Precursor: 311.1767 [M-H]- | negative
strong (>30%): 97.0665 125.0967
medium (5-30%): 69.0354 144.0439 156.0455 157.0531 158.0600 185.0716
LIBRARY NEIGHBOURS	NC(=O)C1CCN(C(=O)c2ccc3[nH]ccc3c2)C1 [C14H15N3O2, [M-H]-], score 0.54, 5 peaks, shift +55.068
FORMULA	C19H24N2O2
PRECURSOR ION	C19H23N2O2-
FRAGMENTS	185.0716 C11H9N2O-, 157.0531 C10H7NO-, 144.0439 C9H6NO-, 125.0967 C8H13O-, 97.0665 C6H9O-
SMILES	O=c1[nH]cc(CNCC2(C3(O)CCC3)CCC2)c2ccccc12
NAME	4-{[({1'-hydroxy-[1,1'-bi(cyclobutane)]-1-yl}methyl)amino]methyl}-1,2-dihydroisoquinolin-1-one
INSTRUMENT	Bruker timsTOF Pro 2
COLLISION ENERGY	40 eV
CCS	183.4
